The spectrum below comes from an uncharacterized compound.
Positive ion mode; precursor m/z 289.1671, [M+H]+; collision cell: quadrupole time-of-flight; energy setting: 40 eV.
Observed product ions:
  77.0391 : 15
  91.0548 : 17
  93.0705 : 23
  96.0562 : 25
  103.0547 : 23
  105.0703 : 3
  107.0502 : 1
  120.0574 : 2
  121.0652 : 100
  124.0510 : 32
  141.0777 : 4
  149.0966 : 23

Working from [M+H]+: M = 289.1671 - 1.0073 = 288.1598 Da.
Entry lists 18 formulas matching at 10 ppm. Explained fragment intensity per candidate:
C8H20N10S +1.8 ppm, 100%
C15H20N4O2 +4.2 ppm, 100%
C10H18F2N8 -8.4 ppm, 99%
C8H17FN10O +9.5 ppm, 100%
Fragment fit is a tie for C15H20N4O2 and C8H20N10S. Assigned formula C15H20N4O2 (+4.2 ppm, RDBE 8).
Major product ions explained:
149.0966 C10H13O+, loss of C5H8N4O
141.0777 C5H9N4O+, loss of C10H12O
124.0510 C5H6N3O+, loss of C10H15NO
121.0652 C8H9O+, loss of C7H12N4O
103.0547 C8H7+, loss of C7H14N4O2
96.0562 C4H6N3+, loss of C11H15NO2
93.0705 C7H9+, loss of C8H12N4O2
91.0548 C7H7+, loss of C8H14N4O2; benzyl/tropylium
77.0391 C6H5+, loss of C9H16N4O2; phenyl
Give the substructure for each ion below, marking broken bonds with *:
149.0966 *C(C)c1cccc(OCC)c1
141.0777 *NC(=O)Cc1nc(C)n[nH]1
124.0510 *C(=O)Cc1nc(C)n[nH]1
121.0652 *c1cccc(OCC)c1
Answer: N-[1-(3-ethoxyphenyl)ethyl]-2-(3-methyl-1H-1,2,4-triazol-5-yl)acetamide; C15H20N4O2; c1(C)n[nH]c(CC(=O)NC(C)c2cccc(OCC)c2)n1
